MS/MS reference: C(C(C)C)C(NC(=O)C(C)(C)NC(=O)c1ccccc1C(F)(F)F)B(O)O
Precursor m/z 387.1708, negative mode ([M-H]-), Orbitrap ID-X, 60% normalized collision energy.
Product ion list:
42.9993 100
113.0776 25
145.0267 8
41.9982 5
59.0135 5
68.9953 4
180.1199 4
89.0241 3
